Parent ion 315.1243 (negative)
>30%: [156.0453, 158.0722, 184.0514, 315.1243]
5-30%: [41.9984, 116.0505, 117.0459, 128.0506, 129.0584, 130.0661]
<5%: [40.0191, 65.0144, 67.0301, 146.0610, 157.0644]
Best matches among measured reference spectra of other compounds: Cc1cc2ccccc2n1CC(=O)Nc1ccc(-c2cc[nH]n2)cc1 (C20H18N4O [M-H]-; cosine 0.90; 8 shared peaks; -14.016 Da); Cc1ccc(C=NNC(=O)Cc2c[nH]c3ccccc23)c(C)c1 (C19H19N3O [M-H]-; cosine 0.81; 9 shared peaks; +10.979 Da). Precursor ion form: [M-H]-. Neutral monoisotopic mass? 316.1324. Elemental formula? C19H16N4O. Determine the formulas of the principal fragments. 184.0514 C10H6N3O-, 158.0722 C9H8N3-, 156.0453 C10H6NO-. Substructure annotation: amide, benzene ring, indole, pyrazole. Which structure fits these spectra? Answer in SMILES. O=C(Cn1ccc2ccccc21)Nc1ccc(-c2ccn[nH]2)cc1. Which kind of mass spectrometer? Orbitrap ID-X, MSn scans merged into one pseudo-MS2. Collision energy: stepped or merged NCE 20/40/45/60.
